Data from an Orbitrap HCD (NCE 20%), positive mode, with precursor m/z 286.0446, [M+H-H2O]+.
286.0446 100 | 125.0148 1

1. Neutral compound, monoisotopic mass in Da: 303.0478
2. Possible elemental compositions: C14H10FN3O2S (+0.4 ppm), C10H13ClF3NO4 (-2.1 ppm), C8H16Cl2FN5S (-2.8 ppm); 26 CHNOPSFCl formulas within 5 ppm
3. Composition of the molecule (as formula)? C14H10FN3O2S
4. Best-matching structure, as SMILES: Cc1cnc(NC(=O)c2c[nH]c3c(F)cccc3c2=O)s1
